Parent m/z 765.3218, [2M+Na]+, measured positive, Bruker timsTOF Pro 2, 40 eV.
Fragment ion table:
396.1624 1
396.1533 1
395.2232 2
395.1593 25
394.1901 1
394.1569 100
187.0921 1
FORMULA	C20H25N3O2S
RDBE	10
